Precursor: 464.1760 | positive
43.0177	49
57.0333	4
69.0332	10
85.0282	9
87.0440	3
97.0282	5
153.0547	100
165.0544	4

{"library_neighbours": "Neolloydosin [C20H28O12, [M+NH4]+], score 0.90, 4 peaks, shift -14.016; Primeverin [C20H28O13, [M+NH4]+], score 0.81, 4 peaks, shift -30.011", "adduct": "[M+NH4]+", "formula": "C19H26O12", "precursor_ion": "C19H30NO12+", "fragments": "165.0544 C9H9O3+; 153.0547 C8H9O3+; 97.0282 C5H5O2+; 87.0440 C4H7O2+; 85.0282 C4H5O2+; 69.0332 C4H5O+; 57.0333 C3H5O+; 43.0177 C2H3O+", "class": "Carbohydrates and carbohydrate conjugates", "smiles": "O(c1ccc(C(C)=O)cc1O)C1OCC(O)C(O)C1OC1(CO)OC(CO)C(O)C1O", "instrument": "Orbitrap ID-X", "collision_energy": "NCE 60%"}
